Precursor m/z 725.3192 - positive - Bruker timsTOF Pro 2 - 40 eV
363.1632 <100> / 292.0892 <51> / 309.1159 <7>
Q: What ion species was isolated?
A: [2M+H]+
Q: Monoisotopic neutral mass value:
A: 362.1554
Q: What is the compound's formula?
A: C18H20F2N4O2
Q: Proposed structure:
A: Cc1ccc(C(=O)NCC2CC2)cc1NC(=O)c1ccnn1CC(F)F
